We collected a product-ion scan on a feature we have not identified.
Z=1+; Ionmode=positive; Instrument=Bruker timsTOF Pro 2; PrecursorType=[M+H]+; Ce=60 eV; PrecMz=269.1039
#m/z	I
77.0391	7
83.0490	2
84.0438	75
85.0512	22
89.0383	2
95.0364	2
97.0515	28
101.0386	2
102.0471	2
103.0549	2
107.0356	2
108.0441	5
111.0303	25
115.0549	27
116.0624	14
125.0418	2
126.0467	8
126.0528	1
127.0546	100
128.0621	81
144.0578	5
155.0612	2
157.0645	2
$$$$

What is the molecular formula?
C14H12N4O2
Which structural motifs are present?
amide; benzene ring
Which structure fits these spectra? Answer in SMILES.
c1ccc2ccccc2c1OCC(=O)Nc1nnc[nH]1
